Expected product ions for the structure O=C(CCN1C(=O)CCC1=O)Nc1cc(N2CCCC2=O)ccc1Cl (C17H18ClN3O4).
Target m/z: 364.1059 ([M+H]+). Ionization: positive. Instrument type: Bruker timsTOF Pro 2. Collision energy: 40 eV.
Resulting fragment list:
strong (>30%): 126.0552 154.0503 211.0638
medium (5-30%): 84.0444 112.0395 176.0949
weak (<5%): 100.0389 175.0863 193.0530 247.0638
